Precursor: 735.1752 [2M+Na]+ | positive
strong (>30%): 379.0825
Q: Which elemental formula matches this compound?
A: C19H17ClN2O3
Q: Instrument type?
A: Bruker timsTOF Pro 2
Q: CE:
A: 60 eV
Q: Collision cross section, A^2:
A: 269.1
